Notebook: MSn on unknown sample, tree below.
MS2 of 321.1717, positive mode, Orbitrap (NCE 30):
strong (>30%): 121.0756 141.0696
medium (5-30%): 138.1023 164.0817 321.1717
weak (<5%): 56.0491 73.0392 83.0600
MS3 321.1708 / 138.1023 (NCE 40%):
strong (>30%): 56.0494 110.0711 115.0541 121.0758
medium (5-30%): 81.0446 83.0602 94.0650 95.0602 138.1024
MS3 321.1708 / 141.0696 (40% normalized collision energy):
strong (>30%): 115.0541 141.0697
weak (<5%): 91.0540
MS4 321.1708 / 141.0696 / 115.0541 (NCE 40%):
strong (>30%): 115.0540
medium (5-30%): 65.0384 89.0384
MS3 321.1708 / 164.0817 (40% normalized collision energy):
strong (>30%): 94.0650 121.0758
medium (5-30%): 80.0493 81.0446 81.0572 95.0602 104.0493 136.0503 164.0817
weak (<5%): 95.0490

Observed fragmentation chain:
C19H21N4O+, minus C12H9NO gives C7H12N3+
C19H21N4O+, minus C8H12N4O gives C11H9+, minus C2H2 gives C9H7+
C19H21N4O+, minus C11H11N gives C8H10N3O+
adduct: [M+H]+
formula: C19H20N4O
smiles: O=C(NCc1cccc2ccccc12)NC1CCn2nccc2C1
